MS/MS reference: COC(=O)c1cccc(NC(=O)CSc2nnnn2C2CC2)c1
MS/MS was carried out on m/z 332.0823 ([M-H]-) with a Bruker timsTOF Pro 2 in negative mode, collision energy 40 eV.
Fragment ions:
tall, >30%:
81.044; 141.024 [C4H5N4S-]
medium, 5-30%:
130.030 [C8H4NO-]; 135.031; 189.037; 189.045; 221.018
short, <5%:
91.042; 134.007 [C7H4NS-]; 189.996 [C9H4NO2S-]
